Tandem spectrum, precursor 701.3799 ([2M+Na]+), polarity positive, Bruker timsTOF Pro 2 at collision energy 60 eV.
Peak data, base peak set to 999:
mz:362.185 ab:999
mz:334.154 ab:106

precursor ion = C40H50N6NaO4+
fragments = 334.154 C18H21N3NaO2+
formula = C20H25N3O2
rdbe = 10
groups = amide, benzene ring
smiles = O=C(CCc1nnc(C2CCCC2)o1)NC1(c2ccccc2)CCC1
name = 3-(5-cyclopentyl-1,3,4-oxadiazol-2-yl)-N-(1-phenylcyclobutyl)propanamide
